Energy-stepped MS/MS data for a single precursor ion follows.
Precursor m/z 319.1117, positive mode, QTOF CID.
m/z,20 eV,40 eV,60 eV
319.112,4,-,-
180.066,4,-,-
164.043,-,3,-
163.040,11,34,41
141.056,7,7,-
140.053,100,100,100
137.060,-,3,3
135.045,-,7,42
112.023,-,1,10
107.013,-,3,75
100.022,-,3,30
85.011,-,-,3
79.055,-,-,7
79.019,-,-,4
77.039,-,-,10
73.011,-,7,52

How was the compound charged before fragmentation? [M+H]+
Give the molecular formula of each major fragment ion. 163.040 C9H7O3+, 140.053 C7H10NS+, 135.045 C8H7O2+, 107.013 C6H3O2+, 100.022 C4H6NS+
From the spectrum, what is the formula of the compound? C16H18N2O3S
Output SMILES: Cc1cnc(C(C)(C)NC(=O)c2ccc3c(c2)OCCO3)s1
